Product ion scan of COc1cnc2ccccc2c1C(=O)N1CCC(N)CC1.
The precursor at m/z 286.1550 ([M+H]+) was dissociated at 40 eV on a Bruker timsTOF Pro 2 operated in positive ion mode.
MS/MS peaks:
# +++, over 30%
160.0764
# ++, 5 to 30%
286.1559 174.0909 145.0524 117.0581
# +, up to 5%
186.0558 172.0400 158.0607 144.0444 143.0371
